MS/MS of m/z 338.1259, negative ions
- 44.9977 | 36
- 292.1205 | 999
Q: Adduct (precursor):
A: [M+HCOO]-
Q: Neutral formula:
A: C16H15N5O
Q: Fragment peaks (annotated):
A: 292.1205 C16H14N5O-
Q: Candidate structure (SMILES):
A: CC1=C(C(=O)Nc2cnn(-c3ncccc3C#N)c2)CCC1
Q: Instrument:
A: Orbitrap ID-X
Q: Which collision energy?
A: NCE 15%
